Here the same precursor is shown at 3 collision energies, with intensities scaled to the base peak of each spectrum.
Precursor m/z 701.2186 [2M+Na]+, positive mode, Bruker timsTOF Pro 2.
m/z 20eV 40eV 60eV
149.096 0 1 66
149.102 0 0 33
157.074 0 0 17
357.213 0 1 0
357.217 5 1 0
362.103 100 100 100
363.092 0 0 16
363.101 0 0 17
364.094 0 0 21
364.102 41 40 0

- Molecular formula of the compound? C19H18ClN3O
- Propose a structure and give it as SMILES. Cc1cc(C)c(NC(=O)Cn2cc(-c3ccccc3)cn2)c(Cl)c1
